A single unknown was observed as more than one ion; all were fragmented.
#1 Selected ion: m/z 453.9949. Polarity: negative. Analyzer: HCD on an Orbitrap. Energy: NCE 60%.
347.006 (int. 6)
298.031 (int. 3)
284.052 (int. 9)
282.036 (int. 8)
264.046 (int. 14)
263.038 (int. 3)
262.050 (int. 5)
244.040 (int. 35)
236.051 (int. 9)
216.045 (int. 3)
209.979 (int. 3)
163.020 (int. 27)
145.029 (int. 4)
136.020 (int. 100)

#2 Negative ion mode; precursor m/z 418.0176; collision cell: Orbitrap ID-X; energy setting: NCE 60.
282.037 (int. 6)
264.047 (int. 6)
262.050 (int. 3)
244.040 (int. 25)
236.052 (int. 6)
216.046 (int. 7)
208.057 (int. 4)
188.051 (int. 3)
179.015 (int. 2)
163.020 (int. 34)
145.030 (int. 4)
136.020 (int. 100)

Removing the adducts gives 419.0255 from 453.9949 as [M+Cl]-, 419.0249 from 418.0176 as [M-H]-.
MolecularFormula:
C17H10F5NO4S
Major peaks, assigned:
from the [M+Cl]- precursor, 284.052 C16H8F2NO2-, 282.036 C16H6F2NO2-, 163.020 C9H4FO2-, 136.020 C7H3FNO-
Annotated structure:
N#Cc1cc(F)cc(Oc2ccc(S(=O)(=O)C(F)F)c3c2CC(F)(F)C3O)c1
Name:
(Rac)-PT2399
